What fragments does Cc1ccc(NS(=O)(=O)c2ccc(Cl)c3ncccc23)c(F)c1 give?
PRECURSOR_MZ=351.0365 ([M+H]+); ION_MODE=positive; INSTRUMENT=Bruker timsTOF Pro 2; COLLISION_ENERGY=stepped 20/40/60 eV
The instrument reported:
351.0376:66 163.0193:100 128.0500:36 125.0642:43 124.0563:20 101.0390:3
